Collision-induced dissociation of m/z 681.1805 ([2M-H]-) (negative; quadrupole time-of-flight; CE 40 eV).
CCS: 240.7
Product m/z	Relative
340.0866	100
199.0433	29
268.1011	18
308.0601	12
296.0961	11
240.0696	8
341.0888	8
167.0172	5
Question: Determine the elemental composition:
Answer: C15H19NO6S
Question: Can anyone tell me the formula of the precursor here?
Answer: C30H37N2O12S2-
Question: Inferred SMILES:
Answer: COCCS(=O)(=O)c1ccc(C(=O)N2CCCC2C(=O)O)cc1
Question: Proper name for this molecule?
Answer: 1-[4-(2-methoxyethanesulfonyl)benzoyl]pyrrolidine-2-carboxylic acid
